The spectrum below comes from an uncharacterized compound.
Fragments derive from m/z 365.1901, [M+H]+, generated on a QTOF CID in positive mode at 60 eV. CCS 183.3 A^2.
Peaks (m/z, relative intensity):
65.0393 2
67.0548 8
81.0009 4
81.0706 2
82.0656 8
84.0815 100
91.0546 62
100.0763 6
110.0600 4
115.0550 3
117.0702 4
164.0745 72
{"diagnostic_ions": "91.0546 = benzyl/tropylium", "formula": "C19H28N2O3S", "rdbe": "7", "smiles": "CS(=O)(=O)CC1CCN(C(=O)NC2CCC(Cc3ccccc3)C2)C1"}
